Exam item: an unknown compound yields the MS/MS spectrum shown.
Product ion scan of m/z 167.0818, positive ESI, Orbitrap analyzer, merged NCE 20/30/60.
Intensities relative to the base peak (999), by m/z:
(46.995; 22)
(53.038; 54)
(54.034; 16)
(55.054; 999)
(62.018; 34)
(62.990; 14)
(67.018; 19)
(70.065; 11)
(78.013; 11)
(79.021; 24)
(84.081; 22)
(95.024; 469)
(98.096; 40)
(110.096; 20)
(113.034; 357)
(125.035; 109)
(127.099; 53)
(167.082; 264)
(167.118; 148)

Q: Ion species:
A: [M+H]+
Q: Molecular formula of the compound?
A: C8H10N2O2
Q: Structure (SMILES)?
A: O=C(O)c1ccnn1CC1CC1
